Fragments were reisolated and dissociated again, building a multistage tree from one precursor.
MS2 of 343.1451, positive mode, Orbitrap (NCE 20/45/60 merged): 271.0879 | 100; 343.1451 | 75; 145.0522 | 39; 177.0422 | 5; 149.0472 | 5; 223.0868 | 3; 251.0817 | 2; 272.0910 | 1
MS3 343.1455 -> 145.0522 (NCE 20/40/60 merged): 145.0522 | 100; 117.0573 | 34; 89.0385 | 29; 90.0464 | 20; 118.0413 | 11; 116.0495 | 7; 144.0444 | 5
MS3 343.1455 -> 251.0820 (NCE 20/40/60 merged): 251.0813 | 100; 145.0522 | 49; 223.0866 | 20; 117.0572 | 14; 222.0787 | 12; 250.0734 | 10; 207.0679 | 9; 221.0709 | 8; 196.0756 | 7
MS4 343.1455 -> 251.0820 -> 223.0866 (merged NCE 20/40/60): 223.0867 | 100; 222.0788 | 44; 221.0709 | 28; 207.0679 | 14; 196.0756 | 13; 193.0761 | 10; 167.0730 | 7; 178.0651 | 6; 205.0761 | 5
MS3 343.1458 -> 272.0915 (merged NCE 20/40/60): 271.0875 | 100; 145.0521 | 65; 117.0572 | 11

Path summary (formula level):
C19H20FN2O3+ -(C10H13FNO2)-> C9H7NO+
C19H20FN2O3+ -(C4H9FO)-> C15H11N2O2+ -(CO)-> C14H11N2O+
Adduct	[M+H]+
Formula	C19H19FN2O3
Smiles	c1cc2c(Oc3ccc(N)cc3F)ccnc2cc1OCC(C)(C)O
